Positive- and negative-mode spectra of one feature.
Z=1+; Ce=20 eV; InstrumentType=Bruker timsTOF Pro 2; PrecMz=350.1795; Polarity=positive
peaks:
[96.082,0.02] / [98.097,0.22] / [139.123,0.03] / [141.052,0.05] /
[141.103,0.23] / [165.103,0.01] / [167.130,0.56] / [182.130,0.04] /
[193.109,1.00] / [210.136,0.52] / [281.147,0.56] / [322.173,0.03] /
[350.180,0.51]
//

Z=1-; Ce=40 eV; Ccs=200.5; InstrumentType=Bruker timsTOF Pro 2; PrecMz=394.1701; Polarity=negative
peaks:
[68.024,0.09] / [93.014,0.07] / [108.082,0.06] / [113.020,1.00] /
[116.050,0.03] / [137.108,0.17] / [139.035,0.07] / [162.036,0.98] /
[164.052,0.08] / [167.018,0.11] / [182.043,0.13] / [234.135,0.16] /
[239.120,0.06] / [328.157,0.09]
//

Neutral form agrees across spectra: 349.1722 from 350.1795 as [M+H]+; 349.1719 from 394.1701 as [M+HCOO]-.
Chemical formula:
C17H21F2N5O
Fragment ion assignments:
from the [M+H]+ precursor, 281.147 C15H19F2N2O+, 210.136 C9H16N5O+, 193.109 C9H13N4O+, 141.103 C7H13N2O+, 98.097 C6H12N+
Give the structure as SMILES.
CC(NC(=O)N1CCCC(Cn2ccnn2)C1)c1cccc(F)c1F
